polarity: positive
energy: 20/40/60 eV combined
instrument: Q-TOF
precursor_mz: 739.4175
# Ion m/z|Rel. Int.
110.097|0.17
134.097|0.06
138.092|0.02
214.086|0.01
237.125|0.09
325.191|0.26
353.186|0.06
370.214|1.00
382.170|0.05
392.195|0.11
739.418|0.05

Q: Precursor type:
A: [2M+H]+
Q: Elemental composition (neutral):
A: C21H27N3O3
Q: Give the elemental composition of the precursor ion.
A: C42H55N6O6+
Q: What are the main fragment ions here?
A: 370.214 C21H28N3O3+, 325.191 C20H25N2O2+, 110.097 C7H12N+
Q: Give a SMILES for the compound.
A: Cc1cccc(N2CC(C(=O)N3CC4CCCC4C3C(N)=O)CC2=O)c1C
